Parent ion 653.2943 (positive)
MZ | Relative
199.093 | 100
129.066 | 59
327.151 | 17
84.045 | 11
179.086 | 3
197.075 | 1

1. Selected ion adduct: [2M+H]+
2. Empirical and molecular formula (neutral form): C19H19FN2O2
3. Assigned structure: O=C1CCC(C(=O)NC(Cc2ccccc2)c2ccccc2F)N1
4. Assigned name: N-[1-(2-fluorophenyl)-2-phenylethyl]-5-oxopyrrolidine-2-carboxamide
5. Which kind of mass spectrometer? Bruker timsTOF Pro 2
6. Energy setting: 40 eV
7. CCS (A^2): 243.4
